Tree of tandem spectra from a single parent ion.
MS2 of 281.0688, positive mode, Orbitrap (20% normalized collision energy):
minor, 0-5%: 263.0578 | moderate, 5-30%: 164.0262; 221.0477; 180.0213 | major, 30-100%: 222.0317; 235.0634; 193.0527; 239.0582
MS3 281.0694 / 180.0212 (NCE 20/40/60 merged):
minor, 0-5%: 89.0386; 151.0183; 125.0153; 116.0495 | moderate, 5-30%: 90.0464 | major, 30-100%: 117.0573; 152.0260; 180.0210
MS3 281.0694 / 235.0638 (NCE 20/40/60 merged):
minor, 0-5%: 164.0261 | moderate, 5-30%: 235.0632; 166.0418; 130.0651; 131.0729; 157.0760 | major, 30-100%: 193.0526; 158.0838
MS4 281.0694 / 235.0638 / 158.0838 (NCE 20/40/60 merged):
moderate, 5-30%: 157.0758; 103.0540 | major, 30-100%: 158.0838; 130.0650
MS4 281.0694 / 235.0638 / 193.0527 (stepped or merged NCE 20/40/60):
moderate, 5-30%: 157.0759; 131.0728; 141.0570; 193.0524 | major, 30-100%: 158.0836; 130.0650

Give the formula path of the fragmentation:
C13H14ClN2O3+, minus CH2O2 gives C12H12ClN2O+, minus C2H2ClO gives C10H10N2+
C13H14ClN2O3+, minus CH2O2 gives C12H12ClN2O+, minus C2H2O gives C10H10ClN2+
Adduct: [M+H]+
Determine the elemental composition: C13H13ClN2O3
Proposed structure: CC(=O)NC(Cc1c[nH]c2c(Cl)cccc12)C(=O)O
